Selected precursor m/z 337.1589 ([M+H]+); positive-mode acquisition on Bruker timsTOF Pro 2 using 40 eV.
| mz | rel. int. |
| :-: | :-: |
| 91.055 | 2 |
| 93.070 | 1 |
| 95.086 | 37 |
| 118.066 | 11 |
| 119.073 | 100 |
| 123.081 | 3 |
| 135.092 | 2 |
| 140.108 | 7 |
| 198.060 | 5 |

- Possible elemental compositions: C17H21F5O (+1.1 ppm), C15H29O4PS (-2.4 ppm), C17H24N2O3S (+2.6 ppm), C8H23F2N6O4P (+8.9 ppm); 50 CHNOPSFCl formulas within 10 ppm
- Which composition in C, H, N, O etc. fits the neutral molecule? C17H24N2O3S
- Precursor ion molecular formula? C17H25N2O3S+
- Note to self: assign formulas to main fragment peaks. 119.073 C8H9N+, 118.066 C8H8N+, 95.086 C7H11+
- m/z 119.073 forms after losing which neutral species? C9H16NO3S
- Please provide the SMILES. CC(NC(=O)C1CC2CCC1C2)c1ccccc1NS(C)(=O)=O
